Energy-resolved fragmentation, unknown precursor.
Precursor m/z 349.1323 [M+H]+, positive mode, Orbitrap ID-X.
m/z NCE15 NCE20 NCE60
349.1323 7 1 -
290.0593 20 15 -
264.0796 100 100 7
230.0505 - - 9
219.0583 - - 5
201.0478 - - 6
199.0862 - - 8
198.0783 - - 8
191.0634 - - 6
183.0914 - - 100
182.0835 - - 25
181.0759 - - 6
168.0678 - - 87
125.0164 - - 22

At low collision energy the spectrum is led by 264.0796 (C12H14N3O2S+); at high energy, 183.0914 (C12H11N2+) takes over.
FORMULA	C16H20N4O3S
CLASS	Pyridinesulfonamides
SMILES	Cc1cccc(Nc2ccncc2S(=O)(=O)NC(=O)NC(C)C)c1
NAME	Torasemide
